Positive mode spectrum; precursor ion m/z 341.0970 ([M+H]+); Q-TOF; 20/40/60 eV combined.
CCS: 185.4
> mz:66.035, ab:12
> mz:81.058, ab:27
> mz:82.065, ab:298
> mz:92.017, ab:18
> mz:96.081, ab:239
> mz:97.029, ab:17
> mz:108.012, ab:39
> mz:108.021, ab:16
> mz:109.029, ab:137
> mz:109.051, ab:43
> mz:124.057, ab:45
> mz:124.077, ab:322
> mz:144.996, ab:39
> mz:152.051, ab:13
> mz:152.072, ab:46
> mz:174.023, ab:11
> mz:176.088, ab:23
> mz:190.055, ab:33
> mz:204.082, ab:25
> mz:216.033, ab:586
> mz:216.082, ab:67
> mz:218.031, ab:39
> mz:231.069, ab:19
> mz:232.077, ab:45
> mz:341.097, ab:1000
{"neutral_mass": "340.0893", "formula": "C15H17FN2O4S", "fragments": "216.082 C13H11FNO+; 216.033 C8H10NO4S+; 82.065 C5H8N+", "name": "5-(dimethylsulfamoyl)-N-(4-fluoro-3-methylphenyl)-2-methylfuran-3-carboxamide", "smiles": "Cc1cc(NC(=O)c2cc(S(=O)(=O)N(C)C)oc2C)ccc1F"}
